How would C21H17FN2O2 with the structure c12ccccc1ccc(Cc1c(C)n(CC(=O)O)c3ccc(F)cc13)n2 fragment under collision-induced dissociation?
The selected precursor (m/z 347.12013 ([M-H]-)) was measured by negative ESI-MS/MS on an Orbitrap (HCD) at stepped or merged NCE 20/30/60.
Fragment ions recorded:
m/z 142.06573 | i 0.03
m/z 288.10576 | i 0.75
m/z 303.12928 | i 1.00
m/z 347.11862 | i 0.18
